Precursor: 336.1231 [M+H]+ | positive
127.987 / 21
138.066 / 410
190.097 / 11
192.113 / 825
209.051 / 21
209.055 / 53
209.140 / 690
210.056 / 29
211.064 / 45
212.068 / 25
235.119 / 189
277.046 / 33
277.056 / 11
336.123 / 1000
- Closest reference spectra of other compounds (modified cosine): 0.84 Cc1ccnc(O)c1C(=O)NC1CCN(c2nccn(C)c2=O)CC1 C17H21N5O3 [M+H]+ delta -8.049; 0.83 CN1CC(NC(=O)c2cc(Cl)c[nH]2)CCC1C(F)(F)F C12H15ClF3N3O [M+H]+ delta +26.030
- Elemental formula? C15H18ClN5O2
- Rings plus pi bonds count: 9
- Moieties: amide, piperidine, aryl chloride
- Structural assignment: Cn1ccnc(N2CCC(NC(=O)c3cc(Cl)c[nH]3)CC2)c1=O
- Instrument: Bruker timsTOF Pro 2
- Energy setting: 20 eV
- CCS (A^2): 251.1
